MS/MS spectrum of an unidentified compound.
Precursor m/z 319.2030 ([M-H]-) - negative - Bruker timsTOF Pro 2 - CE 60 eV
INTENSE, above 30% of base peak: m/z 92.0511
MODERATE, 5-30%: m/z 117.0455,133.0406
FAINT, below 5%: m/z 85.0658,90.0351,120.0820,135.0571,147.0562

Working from [M-H]-: M = 319.2030 + 1.0073 = 320.2103 Da.
Taking C18H28N2O3 from the 15 candidates at 10 ppm (+0.9 ppm error, RDBE 6).
MS2 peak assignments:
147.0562 C8H7N2O-, loss of C10H20O2
133.0406 C7H5N2O-, loss of C11H22O2
120.0820 C8H10N-, loss of C10H17NO3
117.0455 C7H5N2-, loss of C11H22O3
92.0511 C6H6N-, loss of C12H21NO3
Candidate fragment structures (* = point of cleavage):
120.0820 *c1cc[nH]c1C1CCC1
Correct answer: N(CC(C)(C)C1(O)CCOCC1)C(=O)c1cc[nH]c1C1CCC1 with formula C18H28N2O3
